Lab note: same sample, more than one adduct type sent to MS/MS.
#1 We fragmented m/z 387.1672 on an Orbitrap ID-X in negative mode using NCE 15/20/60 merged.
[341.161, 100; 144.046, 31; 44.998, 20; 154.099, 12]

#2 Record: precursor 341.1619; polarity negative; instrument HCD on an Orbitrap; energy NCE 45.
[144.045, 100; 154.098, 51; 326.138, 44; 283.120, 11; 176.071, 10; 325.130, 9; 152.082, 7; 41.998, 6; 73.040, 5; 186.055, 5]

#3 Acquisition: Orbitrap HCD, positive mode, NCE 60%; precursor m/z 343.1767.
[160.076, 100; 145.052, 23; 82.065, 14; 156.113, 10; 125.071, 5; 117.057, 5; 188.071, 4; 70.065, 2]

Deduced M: 342.1690 from 387.1672 as [M+HCOO]-, 342.1692 from 341.1619 as [M-H]-, 342.1694 from 343.1767 as [M+H]+.
Question: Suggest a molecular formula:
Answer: C18H22N4O3
Question: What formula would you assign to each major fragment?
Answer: from the [M+HCOO]- precursor, 341.161 C18H21N4O3-, 154.099 C7H12N3O-, 144.046 C9H6NO-
Question: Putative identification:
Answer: (3aR,7aS)-5-[2-(5-methoxy-1H-indol-3-yl)acetyl]-1-methyl-octahydro-1H-imidazo[4,5-c]pyridin-2-one
Question: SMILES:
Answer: O=C(Cc1c[nH]c2ccc(OC)cc12)N1CCC2C(C1)NC(=O)N2C
